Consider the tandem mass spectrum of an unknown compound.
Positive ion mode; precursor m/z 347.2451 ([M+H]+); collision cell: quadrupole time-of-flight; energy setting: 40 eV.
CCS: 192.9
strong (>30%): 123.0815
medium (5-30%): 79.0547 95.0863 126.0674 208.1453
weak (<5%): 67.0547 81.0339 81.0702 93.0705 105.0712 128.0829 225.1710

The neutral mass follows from [M+H]+ as 347.2451 - 1.0073 = 346.2378 Da.
formula_candidates=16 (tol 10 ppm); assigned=C19H30N4O2; error=+2.7 ppm; rdbe=7
Given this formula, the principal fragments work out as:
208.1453 C11H18N3O+, loss of C8H13NO
126.0674 C5H8N3O+, loss of C14H23NO
123.0815 C8H11O+, loss of C11H20N4O
95.0863 C7H11+, loss of C12H20N4O2
79.0547 C6H7+, loss of C13H24N4O2
Note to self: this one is Cn1nc(CC2CCCCC2NC(=O)C=C2CCCCC2)n(C)c1=O, C19H30N4O2.
